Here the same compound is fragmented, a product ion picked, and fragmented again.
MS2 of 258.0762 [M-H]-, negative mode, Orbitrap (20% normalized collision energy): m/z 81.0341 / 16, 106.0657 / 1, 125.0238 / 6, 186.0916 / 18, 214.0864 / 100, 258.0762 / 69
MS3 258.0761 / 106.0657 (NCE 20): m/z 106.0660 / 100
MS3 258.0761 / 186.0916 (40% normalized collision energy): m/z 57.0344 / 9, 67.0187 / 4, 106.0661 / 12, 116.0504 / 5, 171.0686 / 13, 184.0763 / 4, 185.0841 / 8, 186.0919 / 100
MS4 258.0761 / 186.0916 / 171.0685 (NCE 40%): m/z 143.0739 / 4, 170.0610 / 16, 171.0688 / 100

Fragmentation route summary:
C14H12NO4-, minus C7H4O4 gives C7H8N-
C14H12NO4-, minus C2O3 gives C12H12NO-, minus CH3 gives C11H9NO-
{"formula": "C14H13NO4", "name": "3-methyl-2-(2-methylfuran-3-amido)benzoic acid", "smiles": "Cc1cccc(C(=O)O)c1NC(=O)c1ccoc1C"}
